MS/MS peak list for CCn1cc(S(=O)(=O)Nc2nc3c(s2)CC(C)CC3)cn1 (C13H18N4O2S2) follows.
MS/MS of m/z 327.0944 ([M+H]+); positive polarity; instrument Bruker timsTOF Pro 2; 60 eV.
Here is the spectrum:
Abundant [over 30%]	126.025 [C5H6N2S+]
Less abundant [5 to 30%]	99.014 [C4H5NS+] / 84.003
Low abundance [up to 5%]	125.017 [C5H5N2S+] / 86.007 / 168.071 [C8H12N2S+] / 82.053 [C4H6N2+] / 84.999 [C3H3NS+]
